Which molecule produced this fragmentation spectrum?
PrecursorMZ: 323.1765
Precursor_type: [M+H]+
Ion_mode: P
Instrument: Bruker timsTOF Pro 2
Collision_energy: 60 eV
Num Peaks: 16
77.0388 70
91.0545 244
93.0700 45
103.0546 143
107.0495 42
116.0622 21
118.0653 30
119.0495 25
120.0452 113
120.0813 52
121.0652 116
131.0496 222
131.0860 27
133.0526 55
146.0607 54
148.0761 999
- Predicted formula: C20H22N2O2
- Assigned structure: O=C(C1NCCOc2ccccc21)N1CC(Cc2ccccc2)C1
